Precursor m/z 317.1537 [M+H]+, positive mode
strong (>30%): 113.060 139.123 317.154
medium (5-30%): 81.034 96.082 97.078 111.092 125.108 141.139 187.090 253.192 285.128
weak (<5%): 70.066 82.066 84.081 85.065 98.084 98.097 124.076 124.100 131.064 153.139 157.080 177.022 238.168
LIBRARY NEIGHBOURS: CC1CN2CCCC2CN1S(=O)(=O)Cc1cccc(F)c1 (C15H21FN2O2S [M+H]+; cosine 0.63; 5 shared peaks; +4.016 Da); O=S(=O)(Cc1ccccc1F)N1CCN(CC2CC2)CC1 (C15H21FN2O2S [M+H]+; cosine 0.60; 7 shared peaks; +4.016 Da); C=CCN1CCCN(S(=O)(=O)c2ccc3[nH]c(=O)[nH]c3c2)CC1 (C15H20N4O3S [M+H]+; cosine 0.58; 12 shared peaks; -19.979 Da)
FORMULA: C14H24N2O4S
FRAGMENTS: 141.139 C8H17N2+, 139.123 C8H15N2+, 113.060 C6H9O2+, 111.092 C6H11N2+, 81.034 C5H5O+
SMILES: COC(=O)C1(CS(=O)(=O)N2CCN(C3CC3)CC2C)CC1
NAME: methyl 1-{[(4-cyclopropyl-2-methylpiperazin-1-yl)sulfonyl]methyl}cyclopropane-1-carboxylate
INSTRUMENT: Bruker timsTOF Pro 2
COLLISION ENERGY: 20/40/60 eV combined
CCS: 170.4
